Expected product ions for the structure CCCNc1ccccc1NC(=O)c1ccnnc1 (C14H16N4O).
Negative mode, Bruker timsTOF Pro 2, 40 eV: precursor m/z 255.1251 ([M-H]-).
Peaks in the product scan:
79.0294 [90] C4H3N2-;
117.0450 [8] C7H5N2-;
132.0325 [52] C7H4N2O-;
133.0403 [100] C7H5N2O-;
145.0767 [19] C9H9N2-;
175.0866 [19] C10H11N2O-;
195.0677 [3] C11H7N4-
